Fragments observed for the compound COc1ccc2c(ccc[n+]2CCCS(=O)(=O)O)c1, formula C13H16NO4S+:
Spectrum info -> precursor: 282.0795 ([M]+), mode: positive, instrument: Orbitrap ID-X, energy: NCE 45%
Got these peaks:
mz,intensity,formula
160.0760,100,C10H10NO+
200.1075,29,C13H14NO+
123.0113,19,C3H7O3S+
145.0525,18,C9H7NO+
59.0493,10,
41.0387,9,C3H5+
282.0802,9,C13H16NO4S+
173.0840,7,C11H11NO+
117.0575,6,C8H7N+
